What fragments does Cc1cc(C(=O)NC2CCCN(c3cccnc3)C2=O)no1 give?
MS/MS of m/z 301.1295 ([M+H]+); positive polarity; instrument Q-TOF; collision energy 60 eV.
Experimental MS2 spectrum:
#M/Z RA Annotation
78.0337 56 C5H4N+
79.0416 54 C5H5N+
96.0445 51 C5H6NO+
105.0448 39 C6H5N2+
107.0607 100 C6H7N2+
110.0241 18 C5H4NO2+
119.0607 63 C7H7N2+
121.0399 33 C6H5N2O+
132.0681 23 C8H8N2+
145.0765 20 C9H9N2+
147.0921 78 C9H11N2+
175.0873 29 C10H11N2O+
